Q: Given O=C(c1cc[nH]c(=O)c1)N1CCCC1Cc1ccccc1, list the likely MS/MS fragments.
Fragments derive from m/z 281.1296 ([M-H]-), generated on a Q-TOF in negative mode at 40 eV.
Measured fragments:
Big peaks (above 30% of base peak): 93.0220 94.0300 189.0672 281.1312
Mid-size peaks (5-30%): 161.0347 163.0508
Small peaks (below 5%): 149.0355 161.0586 161.0712
Ion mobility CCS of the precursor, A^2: 173.1
